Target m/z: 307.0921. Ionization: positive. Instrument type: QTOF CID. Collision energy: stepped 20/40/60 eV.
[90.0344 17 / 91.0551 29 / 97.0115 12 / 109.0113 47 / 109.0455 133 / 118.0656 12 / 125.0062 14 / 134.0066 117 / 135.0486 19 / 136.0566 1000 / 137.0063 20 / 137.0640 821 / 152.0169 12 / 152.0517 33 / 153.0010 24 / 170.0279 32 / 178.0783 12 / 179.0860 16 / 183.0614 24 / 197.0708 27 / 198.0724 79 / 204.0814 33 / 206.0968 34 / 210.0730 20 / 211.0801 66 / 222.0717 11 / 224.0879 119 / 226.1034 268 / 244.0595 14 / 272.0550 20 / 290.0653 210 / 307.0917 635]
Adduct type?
[M+H]+
Q: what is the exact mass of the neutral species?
306.0838
Write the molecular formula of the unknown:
C15H15FN2O2S
Which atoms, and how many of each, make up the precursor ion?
C15H16FN2O2S+
Determine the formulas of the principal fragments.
290.0653 C15H13FNO2S+; 226.1034 C15H13FN+; 224.0879 C15H11FN+; 136.0566 C8H7FN+; 109.0455 C7H6F+
Losses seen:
H3N (ammonia) to 290.0653
Predicted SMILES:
NS(=O)(=O)c1ccccc1CN1CCc2c(F)cccc21
